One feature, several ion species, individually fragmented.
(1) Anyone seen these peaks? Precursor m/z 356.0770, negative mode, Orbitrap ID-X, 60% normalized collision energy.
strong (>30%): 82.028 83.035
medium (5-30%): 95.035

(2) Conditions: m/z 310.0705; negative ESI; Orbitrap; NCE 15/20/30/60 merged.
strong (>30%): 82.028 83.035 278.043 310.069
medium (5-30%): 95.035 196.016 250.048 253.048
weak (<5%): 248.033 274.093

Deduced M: 311.0788 from 356.0770 as [M+HCOO]-, 311.0778 from 310.0705 as [M-H]-.
{"formula": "C12H14ClN5O3", "fragments": "from the [M-H]- precursor, 278.043 C11H9ClN5O2-; 253.048 C10H10ClN4O2-; 250.048 C10H9ClN5O-; 83.035 C2H3N4-; 82.028 C2H2N4-", "smiles": "COc1cc(CNc2ncn[nH]2)cc(Cl)c1OCC(N)=O"}
